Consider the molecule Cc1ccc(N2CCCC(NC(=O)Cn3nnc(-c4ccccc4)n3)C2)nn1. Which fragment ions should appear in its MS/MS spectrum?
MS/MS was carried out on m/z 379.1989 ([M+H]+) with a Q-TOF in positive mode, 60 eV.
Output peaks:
strong (30-100%) at m/z 176.119; 148.087; 122.072.
medium (5-30%) at m/z 203.130; 134.072; 121.076; 110.072; 95.061.
Ion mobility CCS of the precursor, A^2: 180.7
